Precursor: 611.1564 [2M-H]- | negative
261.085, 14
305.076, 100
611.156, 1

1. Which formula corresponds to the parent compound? C15H12F2N2O3
2. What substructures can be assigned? carboxylic acid, amide, benzene ring, pyridine, aryl fluoride
3. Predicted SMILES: CC(NC(=O)c1cccc(C(=O)O)n1)c1ccc(F)c(F)c1
4. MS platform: Bruker timsTOF Pro 2
5. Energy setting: 20 eV
6. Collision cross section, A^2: 239.2
